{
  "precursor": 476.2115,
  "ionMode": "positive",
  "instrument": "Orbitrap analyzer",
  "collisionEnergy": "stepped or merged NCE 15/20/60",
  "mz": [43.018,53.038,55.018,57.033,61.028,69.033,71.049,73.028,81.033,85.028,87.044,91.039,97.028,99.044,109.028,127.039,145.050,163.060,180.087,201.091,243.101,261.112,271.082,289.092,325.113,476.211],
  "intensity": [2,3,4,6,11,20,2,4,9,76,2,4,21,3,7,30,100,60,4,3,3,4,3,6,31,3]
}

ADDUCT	[M+NH4]+
FORMULA	C21H30O11
SMILES	C=CCc1ccc(OC2OC(COC3OC(CO)C(O)C(O)C3O)C(O)C(O)C2O)cc1
